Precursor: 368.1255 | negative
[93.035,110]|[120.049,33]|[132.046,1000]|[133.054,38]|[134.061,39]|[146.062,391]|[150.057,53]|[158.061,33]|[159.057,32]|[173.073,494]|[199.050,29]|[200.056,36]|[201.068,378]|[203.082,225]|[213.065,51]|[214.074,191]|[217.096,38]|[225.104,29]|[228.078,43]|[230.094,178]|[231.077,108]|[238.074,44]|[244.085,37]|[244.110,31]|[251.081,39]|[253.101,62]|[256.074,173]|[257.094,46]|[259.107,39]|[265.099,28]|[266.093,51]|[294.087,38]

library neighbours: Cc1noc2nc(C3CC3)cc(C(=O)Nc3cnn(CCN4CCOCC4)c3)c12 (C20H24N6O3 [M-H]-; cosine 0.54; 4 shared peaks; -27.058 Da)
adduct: [M-H]-
formula: C19H19N3O5
rdbe: 12
groups: carboxylic acid, amide, pyridine, furan
smiles: Cc1oc(CN(C)C(=O)c2cc(C3CC3)nc3onc(C)c23)cc1C(=O)O
instrument: Bruker timsTOF Pro 2
collision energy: 40 eV
ccs: 193.2
